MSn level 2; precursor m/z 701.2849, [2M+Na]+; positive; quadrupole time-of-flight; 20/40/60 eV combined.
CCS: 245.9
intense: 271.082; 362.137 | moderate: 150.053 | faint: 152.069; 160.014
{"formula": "C20H21NO4", "smiles": "c1cccc(COc2ccccc2C(=O)OCC(=O)N2CCCC2)c1", "name": "2-oxo-2-(pyrrolidin-1-yl)ethyl 2-(benzyloxy)benzoate"}
